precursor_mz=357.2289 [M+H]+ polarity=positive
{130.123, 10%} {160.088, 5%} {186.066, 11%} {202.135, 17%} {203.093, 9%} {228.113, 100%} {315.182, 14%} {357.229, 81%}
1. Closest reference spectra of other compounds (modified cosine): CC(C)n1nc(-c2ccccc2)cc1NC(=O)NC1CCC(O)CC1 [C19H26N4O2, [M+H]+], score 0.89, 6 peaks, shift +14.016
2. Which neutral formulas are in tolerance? C13H28N10S (-0.8 ppm), C20H28N4O2 (+1.1 ppm), C17H29FN4O3 (-2.1 ppm), C20H36OS2 (+2.4 ppm), C17H32ClF3N2 (+2.8 ppm); 34 CHNOPSFCl formulas within 10 ppm
3. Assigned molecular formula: C20H28N4O2
4. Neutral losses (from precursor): C3H6 (propene) to 315.182
5. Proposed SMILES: CC(C)n1nc(-c2ccccc2)cc1NC(=O)NC1CCC(CO)CC1
6. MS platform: Bruker timsTOF Pro 2
7. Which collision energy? 20 eV
8. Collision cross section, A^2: 201.3
